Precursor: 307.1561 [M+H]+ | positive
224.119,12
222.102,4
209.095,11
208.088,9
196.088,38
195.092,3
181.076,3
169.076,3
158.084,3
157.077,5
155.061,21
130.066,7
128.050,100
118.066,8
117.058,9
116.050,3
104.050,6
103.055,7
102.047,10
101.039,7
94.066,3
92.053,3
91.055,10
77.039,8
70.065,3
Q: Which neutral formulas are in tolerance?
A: C18H18N4O (+2.5 ppm), C14H23FO6 (+3.1 ppm), C10H22N6O3S (+4.6 ppm); 28 CHNOPSFCl formulas within 10 ppm
Q: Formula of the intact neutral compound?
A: C18H18N4O
Q: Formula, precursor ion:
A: C18H19N4O+
Q: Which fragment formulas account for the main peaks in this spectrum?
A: 224.119 C14H14N3+; 208.088 C13H10N3+; 196.088 C12H10N3+; 155.061 C10H7N2+; 117.058 C8H7N+
Q: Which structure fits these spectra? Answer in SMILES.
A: Cc1cc(C2CCCN2c2cncc(-c3ccccc3)n2)no1
Q: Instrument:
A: Bruker timsTOF Pro 2
Q: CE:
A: 60 eV
Q: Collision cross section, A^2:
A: 176.8
